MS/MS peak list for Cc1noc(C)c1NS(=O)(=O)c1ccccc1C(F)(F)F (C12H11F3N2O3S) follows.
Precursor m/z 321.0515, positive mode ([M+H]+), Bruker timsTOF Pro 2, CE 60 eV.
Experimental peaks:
69.0445 | 10 (C3H5N2+); 75.0232 | 6 (C6H3+); 95.0294 | 30
104.0259 | 7; 115.0009 | 5; 125.0203 | 17
126.0284 | 15; 145.0264 | 100 (C7H4F3+)
Ion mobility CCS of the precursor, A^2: 161.1
